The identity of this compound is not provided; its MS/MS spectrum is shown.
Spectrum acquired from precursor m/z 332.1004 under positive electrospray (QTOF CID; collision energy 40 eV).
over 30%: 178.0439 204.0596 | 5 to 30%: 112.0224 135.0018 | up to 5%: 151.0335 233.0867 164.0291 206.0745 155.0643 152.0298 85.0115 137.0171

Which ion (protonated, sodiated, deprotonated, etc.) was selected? [M+H]+
Monoisotopic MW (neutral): 331.0925
Which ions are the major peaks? 233.0867 C11H13N4S+, 204.0596 C10H10N3S+, 178.0439 C8H8N3S+, 164.0291 C7H6N3S+, 151.0335 C7H7N2S+, 135.0018 C6H3N2S+, 112.0224 C5H6NS+
Interpret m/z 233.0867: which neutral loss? C4H5NS
Assigned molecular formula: C15H17N5S2
Determine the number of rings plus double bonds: 10
What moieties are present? tertiary amine; aniline nitrogen; piperazine; thiophene; thiazole; pyrimidine
Compound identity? 1-[2-(1,3-thiazol-5-yl)ethyl]-4-{thieno[2,3-d]pyrimidin-4-yl}piperazine
Report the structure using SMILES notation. c1nc(N2CCN(CCc3cncs3)CC2)c2ccsc2n1
